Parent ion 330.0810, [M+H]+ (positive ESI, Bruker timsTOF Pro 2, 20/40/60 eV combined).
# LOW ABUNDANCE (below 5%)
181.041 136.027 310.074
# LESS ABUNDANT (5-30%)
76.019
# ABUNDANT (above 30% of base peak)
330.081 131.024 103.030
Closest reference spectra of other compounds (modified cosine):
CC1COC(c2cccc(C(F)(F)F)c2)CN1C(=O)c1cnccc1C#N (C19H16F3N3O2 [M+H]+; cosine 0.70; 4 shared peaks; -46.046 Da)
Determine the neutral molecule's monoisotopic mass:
329.0724
What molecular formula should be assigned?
C15H9F2N5O2
What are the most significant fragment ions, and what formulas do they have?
131.024 C7H3N2O+, 103.030 C6H3N2+
Which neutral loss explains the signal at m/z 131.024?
C8H7F2N3O
What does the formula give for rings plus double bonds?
13
Structure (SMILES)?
N#Cc1cc(-c2nc(-c3cccnc3OCC(F)F)no2)ccn1
